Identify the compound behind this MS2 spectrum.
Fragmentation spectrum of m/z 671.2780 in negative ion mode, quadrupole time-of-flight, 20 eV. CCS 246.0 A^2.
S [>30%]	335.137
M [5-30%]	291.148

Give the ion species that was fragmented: [2M-H]-
What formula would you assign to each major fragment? 291.148 C14H19N4O3-
What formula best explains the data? C15H20N4O5
Anyone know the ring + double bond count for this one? 8
Propose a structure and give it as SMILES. O=C(Cn1cc(NC(=O)C2(C(=O)O)CCC2)cn1)N1CCOCC1
What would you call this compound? 1-({1-[2-(morpholin-4-yl)-2-oxoethyl]-1H-pyrazol-4-yl}carbamoyl)cyclobutane-1-carboxylic acid
